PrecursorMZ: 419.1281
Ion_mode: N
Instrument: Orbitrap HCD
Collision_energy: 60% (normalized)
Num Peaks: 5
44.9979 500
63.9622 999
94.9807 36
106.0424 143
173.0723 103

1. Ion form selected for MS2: [M+HCOO]-
2. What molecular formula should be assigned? C19H22N2O4S
3. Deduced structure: CCOc1ccc(CC(=O)Nc2ccc(N3CCCS3(=O)=O)cc2)cc1
